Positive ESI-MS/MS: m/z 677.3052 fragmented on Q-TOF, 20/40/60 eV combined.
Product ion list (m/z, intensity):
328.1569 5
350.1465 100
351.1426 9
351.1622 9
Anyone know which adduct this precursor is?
[2M+Na]+
Uncharged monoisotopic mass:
327.1583
Composition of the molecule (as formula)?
C18H21N3O3
